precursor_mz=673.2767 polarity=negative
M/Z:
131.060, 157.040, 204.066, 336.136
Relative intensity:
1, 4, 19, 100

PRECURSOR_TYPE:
[2M-H]-
Neutral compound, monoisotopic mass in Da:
337.1426
Formula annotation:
C19H19N3O3
Predicted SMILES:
C(C)(Cc1ccc(NC(=O)Cc2n[nH]c3ccccc23)cc1)C(=O)O
Which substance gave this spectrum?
3-{4-[2-(1H-indazol-3-yl)acetamido]phenyl}-2-methylpropanoic acid
Instrument:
Bruker timsTOF Pro 2
Energy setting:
40 eV
CCS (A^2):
252.0
